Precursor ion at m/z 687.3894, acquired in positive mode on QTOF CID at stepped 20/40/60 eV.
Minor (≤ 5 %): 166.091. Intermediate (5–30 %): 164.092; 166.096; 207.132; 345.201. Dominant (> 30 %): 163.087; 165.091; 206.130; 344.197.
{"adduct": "[2M+H]+", "formula": "C19H25N3O3", "smiles": "COc1ccc(C(C)NC(=O)NCCc2ccc(C)nc2)c(OC)c1"}
